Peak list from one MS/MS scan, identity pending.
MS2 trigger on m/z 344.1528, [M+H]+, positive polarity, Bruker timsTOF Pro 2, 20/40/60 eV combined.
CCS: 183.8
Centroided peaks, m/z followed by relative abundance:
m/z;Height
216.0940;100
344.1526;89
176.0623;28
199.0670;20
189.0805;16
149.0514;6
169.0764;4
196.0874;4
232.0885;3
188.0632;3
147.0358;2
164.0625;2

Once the [M+H]+ adduct is accounted for, M = 344.1528 - 1.0073 = 343.1455 Da.
For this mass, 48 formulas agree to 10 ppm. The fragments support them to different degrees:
C15H23FN3O3P -1.7 ppm, 84%
C11H26ClN5O3S +3.0 ppm, 88%
C17H18FN5O2 +3.1 ppm, 90%
C17H21N5OS -3.4 ppm, 83%
C10H26N5O4PS +3.5 ppm, 88%
Consensus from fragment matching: C17H18FN5O2 (+3.1 ppm error, RDBE 11).
Diagnostic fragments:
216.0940 C12H11FN3+, loss of C5H8N2O2
199.0670 C12H8FN2+, loss of C5H11N3O2
196.0874 C12H10N3+, loss of C5H9FN2O2
176.0623 C9H7FN3+, loss of C8H12N2O2
149.0514 C8H6FN2+, loss of C9H13N3O2
Rough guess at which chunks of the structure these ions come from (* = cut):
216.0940 *C1CN(c2ncnc3cccc(F)c23)CC1*
149.0514 *c1ncnc2cccc(F)c12
Solution: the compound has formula C17H18FN5O2 and SMILES CCn1cc(OC2CN(c3ncnc4cccc(F)c34)CC2O)cn1.
